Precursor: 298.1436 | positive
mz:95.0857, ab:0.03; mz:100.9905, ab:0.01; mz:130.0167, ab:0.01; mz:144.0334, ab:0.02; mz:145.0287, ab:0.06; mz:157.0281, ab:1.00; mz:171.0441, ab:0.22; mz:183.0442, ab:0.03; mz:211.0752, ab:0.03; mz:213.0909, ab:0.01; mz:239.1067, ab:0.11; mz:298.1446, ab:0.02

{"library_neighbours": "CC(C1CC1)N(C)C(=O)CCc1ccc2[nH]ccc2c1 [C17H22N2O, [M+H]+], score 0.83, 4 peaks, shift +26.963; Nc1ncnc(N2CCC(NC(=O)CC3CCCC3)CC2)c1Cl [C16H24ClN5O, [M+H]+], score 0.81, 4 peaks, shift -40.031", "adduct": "[M+H]+", "formula": "C13H20ClN5O", "precursor_ion": "C13H21ClN5O+", "rdbe": "6", "smiles": "CC(=O)NC(C)C1CCN(c2ncnc(N)c2Cl)CC1", "name": "N-{1-[1-(6-amino-5-chloropyrimidin-4-yl)piperidin-4-yl]ethyl}acetamide", "instrument": "Bruker timsTOF Pro 2", "collision_energy": "40 eV", "ccs": "164.4"}
